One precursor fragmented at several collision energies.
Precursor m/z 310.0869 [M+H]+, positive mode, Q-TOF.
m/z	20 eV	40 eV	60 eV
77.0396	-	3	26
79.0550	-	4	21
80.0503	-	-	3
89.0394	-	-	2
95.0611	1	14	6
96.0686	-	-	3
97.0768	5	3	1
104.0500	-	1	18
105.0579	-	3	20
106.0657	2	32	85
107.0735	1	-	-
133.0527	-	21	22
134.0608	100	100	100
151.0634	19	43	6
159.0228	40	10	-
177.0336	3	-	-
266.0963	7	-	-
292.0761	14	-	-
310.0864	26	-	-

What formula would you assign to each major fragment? 292.0761 C13H14N3O3S+, 151.0634 C8H9NO2+, 134.0608 C8H8NO+, 133.0527 C8H7NO+, 106.0657 C7H8N+, 105.0579 C7H7N+, 104.0500 C7H6N+, 95.0611 C5H7N2+
Top-ranked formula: C13H15N3O4S
What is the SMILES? Cc1cc(NS(=O)(=O)c2cn(C)c(C)n2)ccc1C(=O)O
Identity: 4-(1,2-dimethyl-1H-imidazole-4-sulfonamido)-2-methylbenzoic acid
